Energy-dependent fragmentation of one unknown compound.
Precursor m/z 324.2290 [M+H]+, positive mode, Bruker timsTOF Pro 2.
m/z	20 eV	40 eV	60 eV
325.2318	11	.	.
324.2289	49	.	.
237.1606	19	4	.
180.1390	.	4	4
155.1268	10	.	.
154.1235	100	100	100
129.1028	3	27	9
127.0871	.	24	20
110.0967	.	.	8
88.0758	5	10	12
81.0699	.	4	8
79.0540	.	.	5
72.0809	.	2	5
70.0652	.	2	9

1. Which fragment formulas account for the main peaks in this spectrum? 237.1606 C13H21N2O2+; 154.1235 C9H16NO+; 129.1028 C6H13N2O+; 127.0871 C6H11N2O+; 88.0758 C4H10NO+
2. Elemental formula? C17H29N3O3
3. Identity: 1,6-dimethyl-4-{2-[1-(morpholin-4-yl)cyclopentyl]acetyl}piperazin-2-one
4. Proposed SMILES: CC1CN(C(=O)CC2(N3CCOCC3)CCCC2)CC(=O)N1C
